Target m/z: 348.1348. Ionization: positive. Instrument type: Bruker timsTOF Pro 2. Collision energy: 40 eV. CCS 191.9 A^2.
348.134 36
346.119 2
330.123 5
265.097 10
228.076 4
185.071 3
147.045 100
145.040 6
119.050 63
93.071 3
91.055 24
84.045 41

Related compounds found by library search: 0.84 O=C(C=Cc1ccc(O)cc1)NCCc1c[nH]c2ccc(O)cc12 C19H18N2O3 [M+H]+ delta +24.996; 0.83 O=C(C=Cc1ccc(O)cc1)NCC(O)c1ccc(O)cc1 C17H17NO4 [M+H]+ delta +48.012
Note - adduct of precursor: [M+H]+
Proposed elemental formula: C20H17N3O3
Can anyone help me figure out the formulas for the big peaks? 147.045 C9H7O2+; 119.050 C8H7O+; 91.055 C7H7+
What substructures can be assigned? amide, benzene ring, pyrimidine
Top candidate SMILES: Cc1cc(=O)[nH]c(-c2cccc(NC(=O)c3ccc4c(c3)COC4)c2)n1
